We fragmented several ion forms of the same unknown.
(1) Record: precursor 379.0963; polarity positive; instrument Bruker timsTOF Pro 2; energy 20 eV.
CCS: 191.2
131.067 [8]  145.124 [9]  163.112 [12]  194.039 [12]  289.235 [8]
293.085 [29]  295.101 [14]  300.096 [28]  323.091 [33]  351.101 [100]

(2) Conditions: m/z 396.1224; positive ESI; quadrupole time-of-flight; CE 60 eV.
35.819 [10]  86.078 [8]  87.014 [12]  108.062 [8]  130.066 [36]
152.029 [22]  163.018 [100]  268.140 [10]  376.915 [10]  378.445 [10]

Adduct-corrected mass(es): 395.1156 from 379.0963 as [M+H-NH3]+; 395.1151 from 396.1224 as [M+H]+.
Elemental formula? C20H18ClN5O2. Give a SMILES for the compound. c1(C(=O)N2Cc3ccccc3CC2C(N)=O)nnn(-c2ccccc2Cl)c1C.
